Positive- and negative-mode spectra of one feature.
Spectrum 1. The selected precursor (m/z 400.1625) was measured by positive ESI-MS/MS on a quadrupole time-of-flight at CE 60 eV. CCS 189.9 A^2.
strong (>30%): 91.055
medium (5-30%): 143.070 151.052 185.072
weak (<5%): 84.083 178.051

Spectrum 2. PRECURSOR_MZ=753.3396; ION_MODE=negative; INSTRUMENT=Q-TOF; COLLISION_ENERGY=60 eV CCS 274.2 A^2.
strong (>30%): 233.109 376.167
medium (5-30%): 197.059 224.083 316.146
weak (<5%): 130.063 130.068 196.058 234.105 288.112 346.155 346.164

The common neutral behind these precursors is 377.1733 from 400.1625 as [M+Na]+; 377.1734 from 753.3396 as [2M-H]-.
What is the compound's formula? C22H23N3O3. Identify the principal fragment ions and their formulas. from the [M+Na]+ precursor, 91.055 C7H7+, 84.083 C5H10N+. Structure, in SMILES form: O=C(O)C1(CNCc2cn(Cc3ccccc3)nc2-c2ccccc2)COC1. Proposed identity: 3-({[(1-benzyl-3-phenyl-1H-pyrazol-4-yl)methyl]amino}methyl)oxetane-3-carboxylic acid.
